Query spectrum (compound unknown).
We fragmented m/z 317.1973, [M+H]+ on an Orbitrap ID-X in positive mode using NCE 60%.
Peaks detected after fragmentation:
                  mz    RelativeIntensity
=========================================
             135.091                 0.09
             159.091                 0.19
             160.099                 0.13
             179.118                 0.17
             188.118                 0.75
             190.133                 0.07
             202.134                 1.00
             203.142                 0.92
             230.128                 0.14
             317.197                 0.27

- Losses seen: C4H9NO (morpholine) to 230.128
- State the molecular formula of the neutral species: C17H24N4O2
- Which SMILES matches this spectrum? CN(CC(=O)N1CCOCC1)c1nc(C2CC2)nc2c1CCC2
